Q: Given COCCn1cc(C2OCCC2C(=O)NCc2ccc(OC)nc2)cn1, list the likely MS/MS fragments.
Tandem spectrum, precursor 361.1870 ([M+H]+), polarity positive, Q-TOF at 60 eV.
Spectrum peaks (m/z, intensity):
65.039 : 0.02 = C5H5+
67.054 : 0.04
77.039 : 0.04 = C6H5+
78.034 : 0.05 = C5H4N+
80.050 : 0.02 = C5H6N+
92.049 : 0.04 = C6H6N+
93.057 : 0.06 = C6H7N+
94.065 : 0.34 = C6H8N+
105.045 : 0.02 = C6H5N2+
108.045 : 0.08 = C6H6NO+
119.060 : 0.03 = C7H7N2+
122.061 : 1.00 = C7H8NO+
133.040 : 0.09 = C7H5N2O+
133.076 : 0.02 = C8H9N2+
165.066 : 0.14 = C8H9N2O2+
Ion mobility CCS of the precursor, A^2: 179.4
